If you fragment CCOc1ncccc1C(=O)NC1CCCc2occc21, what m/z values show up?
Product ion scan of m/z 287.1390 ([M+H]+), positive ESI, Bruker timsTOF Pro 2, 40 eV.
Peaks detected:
121.065 / 999 C8H9O+; 122.024 / 284 C6H4NO2+; 103.055 / 179 C8H7+; 91.055 / 150 C7H7+; 93.070 / 146 C7H9+; 77.039 / 128 C6H5+; 150.055 / 83 C8H8NO2+; 94.029 / 32 C5H4NO+; 79.055 / 28 C6H7+; 119.050 / 21 C8H7O+
